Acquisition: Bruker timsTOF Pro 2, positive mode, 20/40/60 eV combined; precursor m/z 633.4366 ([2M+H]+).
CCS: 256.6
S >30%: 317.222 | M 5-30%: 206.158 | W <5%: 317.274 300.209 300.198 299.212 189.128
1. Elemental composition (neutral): C19H28N2O2
2. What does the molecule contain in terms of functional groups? amide; primary amine; benzene ring
3. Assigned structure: O=C(NCC1(c2ccccc2C)CCOCC1)C1CCCC1N
